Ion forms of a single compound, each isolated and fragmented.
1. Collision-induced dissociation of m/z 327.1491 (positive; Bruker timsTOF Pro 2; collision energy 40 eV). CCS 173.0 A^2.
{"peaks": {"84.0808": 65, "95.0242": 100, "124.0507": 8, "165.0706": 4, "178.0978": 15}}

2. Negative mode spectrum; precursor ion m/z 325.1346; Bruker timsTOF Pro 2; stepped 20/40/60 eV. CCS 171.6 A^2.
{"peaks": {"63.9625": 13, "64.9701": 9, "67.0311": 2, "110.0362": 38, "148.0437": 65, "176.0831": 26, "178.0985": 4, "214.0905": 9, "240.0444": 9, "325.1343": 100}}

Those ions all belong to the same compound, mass 326.1418 from 327.1491 as [M+H]+; 326.1419 from 325.1346 as [M-H]-.
Empirical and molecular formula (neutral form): C14H22N4O3S
Major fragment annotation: from the [M+H]+ precursor, 178.0978 C9H12N3O+; 124.0507 C5H6N3O+; 95.0242 C4H3N2O+; 84.0808 C5H10N+
Best-matching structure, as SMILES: O=C(c1cc[nH]n1)N1CCCC(S(=O)(=O)NC2CCCC2)C1
